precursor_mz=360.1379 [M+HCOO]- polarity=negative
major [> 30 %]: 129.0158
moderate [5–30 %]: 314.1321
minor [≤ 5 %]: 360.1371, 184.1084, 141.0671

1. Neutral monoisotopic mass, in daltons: 315.1394
2. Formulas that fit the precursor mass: C14H19F2N3O3 (+0.8 ppm), C10H18FN9S (+2.2 ppm), C11H20F3N3O4 (-2.8 ppm), C10H26N3O4PS (+4.9 ppm); 35 CHNOPSFCl formulas within 10 ppm
3. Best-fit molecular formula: C14H19F2N3O3
4. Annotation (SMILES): Fc1ccc(OCCNC(=O)NCC(C)(C)C(N)=O)cc1F
5. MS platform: Bruker timsTOF Pro 2
6. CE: 20 eV
7. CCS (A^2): 184.8
